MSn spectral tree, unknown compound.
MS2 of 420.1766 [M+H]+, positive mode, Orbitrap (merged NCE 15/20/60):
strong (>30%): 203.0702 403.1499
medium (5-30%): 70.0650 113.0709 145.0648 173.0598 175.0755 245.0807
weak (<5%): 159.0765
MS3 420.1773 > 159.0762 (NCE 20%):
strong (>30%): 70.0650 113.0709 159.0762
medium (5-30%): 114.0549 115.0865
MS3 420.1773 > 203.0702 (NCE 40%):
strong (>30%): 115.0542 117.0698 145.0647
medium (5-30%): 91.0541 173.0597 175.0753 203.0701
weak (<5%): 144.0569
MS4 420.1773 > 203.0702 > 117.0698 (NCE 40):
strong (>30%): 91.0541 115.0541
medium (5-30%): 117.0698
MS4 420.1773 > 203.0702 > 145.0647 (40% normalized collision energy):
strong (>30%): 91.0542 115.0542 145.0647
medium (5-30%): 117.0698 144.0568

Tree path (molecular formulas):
C20H26N3O7+ -(C14H15NO4)-> C6H11N2O3+
C20H26N3O7+ -(C8H15N3O4)-> C12H11O3+ -(C3H2O3)-> C9H9+
C20H26N3O7+ -(C8H15N3O4)-> C12H11O3+ -(C2H2O2)-> C10H9O+
FORMULA	C20H25N3O7
NAME	EiM08-08815
SMILES	COc1cc2oc(=O)cc(C)c2cc1CCC(=O)NC(CCCNC(N)=O)C(=O)O
